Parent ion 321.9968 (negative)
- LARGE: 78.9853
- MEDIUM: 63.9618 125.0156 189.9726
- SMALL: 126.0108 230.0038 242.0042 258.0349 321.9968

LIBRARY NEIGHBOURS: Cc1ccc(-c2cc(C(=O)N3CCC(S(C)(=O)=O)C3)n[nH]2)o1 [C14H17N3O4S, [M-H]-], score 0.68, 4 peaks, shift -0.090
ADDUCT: [M-H]-
NEUTRAL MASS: 323.0053
FORMULA: C11H14ClNO4S2
NEUTRAL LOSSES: O2S (sulfur dioxide) to 258.0349
GROUPS: sulfone; sulfonamide; benzene ring; aryl chloride
SMILES: C1(C)(NS(=O)(=O)c2ccc(Cl)cc2)CCS(=O)(=O)C1
INSTRUMENT: Orbitrap ID-X
COLLISION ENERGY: 45% (normalized)
